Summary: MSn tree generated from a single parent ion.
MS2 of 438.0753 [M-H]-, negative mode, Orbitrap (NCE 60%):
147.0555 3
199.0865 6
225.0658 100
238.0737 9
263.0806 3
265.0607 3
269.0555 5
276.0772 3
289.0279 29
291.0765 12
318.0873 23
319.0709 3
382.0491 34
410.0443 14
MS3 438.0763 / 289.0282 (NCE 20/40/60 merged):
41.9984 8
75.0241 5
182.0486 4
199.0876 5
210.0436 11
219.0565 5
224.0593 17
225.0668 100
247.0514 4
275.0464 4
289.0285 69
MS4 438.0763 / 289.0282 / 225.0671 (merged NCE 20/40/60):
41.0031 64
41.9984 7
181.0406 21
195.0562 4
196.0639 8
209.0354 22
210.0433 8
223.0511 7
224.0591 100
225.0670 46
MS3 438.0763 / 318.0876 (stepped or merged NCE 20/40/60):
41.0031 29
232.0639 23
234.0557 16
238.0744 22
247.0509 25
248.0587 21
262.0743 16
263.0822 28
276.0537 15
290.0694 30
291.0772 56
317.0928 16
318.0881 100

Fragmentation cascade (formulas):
C21H16N3O6S-, minus C8H7NO2 gives C13H9N2O4S-, minus O2S gives C13H9N2O2-
Formula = C21H17N3O6S
Smiles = CN1C(=O)c2cc(S(=O)(=O)Nc3ccc4c(c3)OCCO4)ccc2Oc2cccnc21
